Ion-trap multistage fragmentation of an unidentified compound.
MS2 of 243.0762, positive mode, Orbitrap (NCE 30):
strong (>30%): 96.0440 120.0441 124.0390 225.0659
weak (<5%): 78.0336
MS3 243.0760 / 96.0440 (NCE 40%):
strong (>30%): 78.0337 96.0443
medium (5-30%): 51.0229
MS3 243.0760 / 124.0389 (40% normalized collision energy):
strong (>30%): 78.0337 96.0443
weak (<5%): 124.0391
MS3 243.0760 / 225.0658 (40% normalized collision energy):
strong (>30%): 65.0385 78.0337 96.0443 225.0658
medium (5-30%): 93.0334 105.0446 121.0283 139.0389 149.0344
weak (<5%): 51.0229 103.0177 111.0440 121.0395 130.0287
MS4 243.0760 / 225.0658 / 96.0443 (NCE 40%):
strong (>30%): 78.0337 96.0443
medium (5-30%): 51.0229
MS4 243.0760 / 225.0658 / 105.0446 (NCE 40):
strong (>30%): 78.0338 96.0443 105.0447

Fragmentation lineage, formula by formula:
C13H11N2O3+, minus H2O gives C13H9N2O2+, minus C7H4O2 gives C6H5N2+
Question: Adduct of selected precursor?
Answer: [M+H]+
Question: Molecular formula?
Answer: C13H10N2O3
Question: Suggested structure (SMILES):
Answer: O=C(O)c1ccc(NC(=O)c2ccccn2)cc1
Question: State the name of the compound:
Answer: 4-(pyridine-2-amido)benzoic acid
